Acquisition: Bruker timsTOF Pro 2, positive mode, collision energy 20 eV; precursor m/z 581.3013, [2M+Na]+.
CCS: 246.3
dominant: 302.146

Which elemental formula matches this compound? C12H20F3N3O.
